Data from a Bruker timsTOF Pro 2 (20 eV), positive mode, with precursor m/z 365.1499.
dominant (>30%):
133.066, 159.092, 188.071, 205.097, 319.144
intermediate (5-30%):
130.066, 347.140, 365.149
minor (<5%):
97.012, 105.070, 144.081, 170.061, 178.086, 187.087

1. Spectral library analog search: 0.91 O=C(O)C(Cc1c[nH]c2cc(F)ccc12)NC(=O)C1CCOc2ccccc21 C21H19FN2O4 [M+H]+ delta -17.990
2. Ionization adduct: [M+H]+
3. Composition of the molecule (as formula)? C21H20N2O4
4. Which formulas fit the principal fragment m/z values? 319.144 C20H19N2O2+; 205.097 C11H13N2O2+; 188.071 C11H10NO2+; 159.092 C10H11N2+; 133.066 C9H9O+
5. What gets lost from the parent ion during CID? CH2O2 (formic acid (or H2O + CO)) to 319.144
6. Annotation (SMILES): c12ccccc1C(C(=O)NC(Cc1c[nH]c3ccccc13)C(=O)O)CCO2
